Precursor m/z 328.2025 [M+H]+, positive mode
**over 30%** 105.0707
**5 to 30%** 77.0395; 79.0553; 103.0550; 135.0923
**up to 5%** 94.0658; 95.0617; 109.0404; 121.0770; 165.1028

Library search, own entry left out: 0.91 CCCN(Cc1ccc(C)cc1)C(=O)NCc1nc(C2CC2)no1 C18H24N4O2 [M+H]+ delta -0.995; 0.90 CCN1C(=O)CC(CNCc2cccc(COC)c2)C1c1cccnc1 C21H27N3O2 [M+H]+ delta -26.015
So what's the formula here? C19H25N3O2
From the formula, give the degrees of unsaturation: 9
Suggested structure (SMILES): Cc1ccccc1CN(C)C(=O)C1CCCOC1c1cnn(C)c1
Best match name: (2R,3R)-N-methyl-2-(1-methyl-1H-pyrazol-4-yl)-N-[(2-methylphenyl)methyl]oxane-3-carboxamide
MS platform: Bruker timsTOF Pro 2
Collision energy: 60 eV
CCS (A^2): 175.1
